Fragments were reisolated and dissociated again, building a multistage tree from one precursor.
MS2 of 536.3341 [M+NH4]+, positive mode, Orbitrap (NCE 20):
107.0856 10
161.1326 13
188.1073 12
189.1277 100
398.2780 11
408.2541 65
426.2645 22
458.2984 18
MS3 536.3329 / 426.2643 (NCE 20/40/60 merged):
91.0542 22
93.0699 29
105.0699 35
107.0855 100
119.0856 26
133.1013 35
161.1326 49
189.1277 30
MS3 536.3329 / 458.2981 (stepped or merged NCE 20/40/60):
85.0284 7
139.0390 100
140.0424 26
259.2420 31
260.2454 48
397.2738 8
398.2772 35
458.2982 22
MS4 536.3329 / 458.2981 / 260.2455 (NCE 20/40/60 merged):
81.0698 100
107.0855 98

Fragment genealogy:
C28H46N3O7+, minus C2H10N2O3 gives C26H36NO4+
Question: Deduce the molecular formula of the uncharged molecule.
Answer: C28H42N2O7
Question: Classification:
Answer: Macrolactams
Question: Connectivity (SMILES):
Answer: COC1CCC=C(C)C(=O)Nc2cc(O)cc(c2)CC(C)CC(OC)C(O)C(C)C=C(C)C1OC(N)=O
Question: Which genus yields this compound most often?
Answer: Streptomyces
